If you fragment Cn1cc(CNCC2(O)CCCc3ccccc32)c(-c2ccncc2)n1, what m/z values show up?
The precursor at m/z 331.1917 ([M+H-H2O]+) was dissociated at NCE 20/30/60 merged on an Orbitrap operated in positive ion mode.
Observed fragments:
(172.087,100%) "C10H10N3+",
(157.063,14%) "C9H7N3+",
(131.060,8%),
(104.049,8%) "C7H6N+",
(145.076,6%),
(155.060,5%) "C10H7N2+",
(171.079,5%) "C10H9N3+",
(118.065,4%) "C8H8N+",
(117.057,3%) "C8H7N+",
(331.193,3%),
(156.068,3%) "C10H8N2+",
(143.073,2%) "C10H9N+"
